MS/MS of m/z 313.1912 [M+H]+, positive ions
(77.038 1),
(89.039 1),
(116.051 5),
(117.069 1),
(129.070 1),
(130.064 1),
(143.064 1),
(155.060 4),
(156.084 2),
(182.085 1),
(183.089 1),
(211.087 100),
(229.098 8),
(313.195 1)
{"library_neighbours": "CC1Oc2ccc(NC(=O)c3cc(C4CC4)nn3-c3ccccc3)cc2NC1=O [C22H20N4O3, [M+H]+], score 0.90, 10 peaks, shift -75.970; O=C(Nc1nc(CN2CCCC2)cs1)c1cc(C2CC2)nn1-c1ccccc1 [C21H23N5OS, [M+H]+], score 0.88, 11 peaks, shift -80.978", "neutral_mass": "312.1838", "candidate_formulas": "C19H24N2O2 (+0.5 ppm), C14H25ClN6 (+3.2 ppm), C15H30ClFO3 (-9.1 ppm); 26 CHNOPSFCl formulas within 10 ppm", "formula": "C19H24N2O2", "fragments": "211.087 C13H11N2O+; 116.051 C8H6N+", "instrument": "Bruker timsTOF Pro 2", "collision_energy": "stepped 20/40/60 eV", "ccs": "186.2"}
